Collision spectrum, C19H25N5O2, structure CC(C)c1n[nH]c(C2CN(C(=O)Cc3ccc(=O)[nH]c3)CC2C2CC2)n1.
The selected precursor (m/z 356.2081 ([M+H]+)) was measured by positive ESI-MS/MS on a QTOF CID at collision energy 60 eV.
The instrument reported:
mz,intensity,formula
80.050,29,C5H6N+
108.045,100,C6H6NO+
112.088,35,C5H10N3+
124.088,12,C6H10N3+
125.096,14,
138.104,35,C7H12N3+
150.103,56,C8H12N3+
162.104,27,C9H12N3+
164.119,16,C9H14N3+
176.119,19,C10H14N3+
177.124,14,
192.151,60,C11H18N3+
